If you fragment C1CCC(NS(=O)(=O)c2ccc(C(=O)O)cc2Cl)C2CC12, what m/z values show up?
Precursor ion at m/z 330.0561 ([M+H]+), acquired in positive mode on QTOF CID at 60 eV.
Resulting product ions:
99.001	100
111.000	28	C6H4Cl+
157.942	22
